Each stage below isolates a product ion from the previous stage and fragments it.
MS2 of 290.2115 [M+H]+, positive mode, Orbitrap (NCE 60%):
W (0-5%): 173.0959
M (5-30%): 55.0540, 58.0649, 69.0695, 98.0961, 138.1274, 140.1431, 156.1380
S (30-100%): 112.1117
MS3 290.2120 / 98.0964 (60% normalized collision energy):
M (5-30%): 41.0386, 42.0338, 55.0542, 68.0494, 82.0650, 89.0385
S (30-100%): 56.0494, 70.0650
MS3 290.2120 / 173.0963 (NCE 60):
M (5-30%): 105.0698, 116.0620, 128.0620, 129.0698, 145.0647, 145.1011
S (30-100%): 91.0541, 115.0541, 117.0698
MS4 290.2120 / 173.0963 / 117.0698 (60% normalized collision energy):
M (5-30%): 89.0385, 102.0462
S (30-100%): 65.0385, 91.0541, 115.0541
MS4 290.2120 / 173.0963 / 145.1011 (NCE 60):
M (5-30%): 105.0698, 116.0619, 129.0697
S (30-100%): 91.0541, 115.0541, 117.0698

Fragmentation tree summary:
C18H28NO2+, minus C12H16O2 gives C6H12N+
C18H28NO2+, minus C6H15NO gives C12H13O+, minus C3H4O gives C9H9+
C18H28NO2+, minus C6H15NO gives C12H13O+, minus CO gives C11H13+
1. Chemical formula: C18H27NO2
2. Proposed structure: CC1CCCN(CC(O)COc2ccc3c(c2)CCC3)C1
